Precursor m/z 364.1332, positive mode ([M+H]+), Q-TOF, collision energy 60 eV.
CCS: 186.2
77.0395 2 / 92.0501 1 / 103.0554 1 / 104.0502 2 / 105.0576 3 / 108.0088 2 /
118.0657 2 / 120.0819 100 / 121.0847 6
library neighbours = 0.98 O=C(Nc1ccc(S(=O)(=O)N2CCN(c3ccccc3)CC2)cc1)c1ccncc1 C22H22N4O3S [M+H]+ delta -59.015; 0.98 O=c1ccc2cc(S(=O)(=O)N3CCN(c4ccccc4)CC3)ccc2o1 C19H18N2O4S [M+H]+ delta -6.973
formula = C17H21N3O4S
smiles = CCn1cc(S(=O)(=O)N2CCN(c3ccccc3)CC2)cc1C(=O)O
